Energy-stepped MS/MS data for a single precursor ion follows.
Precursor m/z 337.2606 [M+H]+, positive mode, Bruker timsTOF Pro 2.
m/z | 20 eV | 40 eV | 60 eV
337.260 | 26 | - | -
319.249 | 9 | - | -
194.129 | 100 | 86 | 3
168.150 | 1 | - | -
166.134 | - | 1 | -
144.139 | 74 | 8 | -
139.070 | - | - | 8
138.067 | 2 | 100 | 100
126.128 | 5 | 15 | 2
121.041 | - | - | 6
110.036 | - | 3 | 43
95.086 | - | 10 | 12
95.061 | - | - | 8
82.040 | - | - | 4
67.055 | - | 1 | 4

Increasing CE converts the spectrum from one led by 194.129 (C10H16N3O+) to one led by 138.067 (C6H8N3O+).
- Fragment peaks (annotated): 194.129 C10H16N3O+, 144.139 C8H18NO+, 138.067 C6H8N3O+, 126.128 C8H16N+, 95.086 C7H11+
- Formula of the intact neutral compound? C18H32N4O2
- What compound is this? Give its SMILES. CCc1c(NC(=O)N(C)CC2CCCCC2O)cnn1CC(C)C
